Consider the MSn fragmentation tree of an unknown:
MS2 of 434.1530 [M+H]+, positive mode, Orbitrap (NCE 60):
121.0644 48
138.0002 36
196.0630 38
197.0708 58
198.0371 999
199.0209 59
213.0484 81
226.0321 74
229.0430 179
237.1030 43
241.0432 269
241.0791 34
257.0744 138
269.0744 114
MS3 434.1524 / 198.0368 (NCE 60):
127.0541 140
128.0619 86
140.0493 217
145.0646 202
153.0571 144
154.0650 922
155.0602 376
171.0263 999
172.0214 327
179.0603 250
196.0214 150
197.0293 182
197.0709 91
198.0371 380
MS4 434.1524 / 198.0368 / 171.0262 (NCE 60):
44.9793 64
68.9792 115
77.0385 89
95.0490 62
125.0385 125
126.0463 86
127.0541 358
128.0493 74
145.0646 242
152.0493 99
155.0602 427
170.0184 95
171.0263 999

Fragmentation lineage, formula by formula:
C24H24N3O3S+, minus C12H16N2O3 gives C12H8NS+, minus CHN gives C11H7S+
FORMULA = C24H23N3O3S
NAME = N-[(6-ETHYL-5-OXO-5,6-DIHYDROPYRIDO[2,3-B][1,5]BENZOTHIAZEPIN-9-YL)METHYL]-2-(3-METHYLPHENOXY)ACETAMIDE
SMILES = CCN1C(=O)c2cccnc2Sc2cc(CNC(=O)COc3cccc(C)c3)ccc21
